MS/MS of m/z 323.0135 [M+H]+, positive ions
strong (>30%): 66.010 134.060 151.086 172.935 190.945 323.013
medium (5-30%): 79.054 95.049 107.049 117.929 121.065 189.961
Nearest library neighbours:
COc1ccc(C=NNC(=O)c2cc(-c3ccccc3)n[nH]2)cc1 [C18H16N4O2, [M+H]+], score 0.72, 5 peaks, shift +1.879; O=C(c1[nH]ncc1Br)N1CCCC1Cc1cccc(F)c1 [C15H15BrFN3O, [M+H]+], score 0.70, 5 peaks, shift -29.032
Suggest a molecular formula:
C12H11BrN4O2
Composition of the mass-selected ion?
C12H12BrN4O2+
Structure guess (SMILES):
O=C(NN=Cc1ccccc1OC)c1[nH]ncc1Br
MS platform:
Orbitrap ID-X, MSn scans merged into one pseudo-MS2
Collision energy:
merged NCE 20/30/40/60
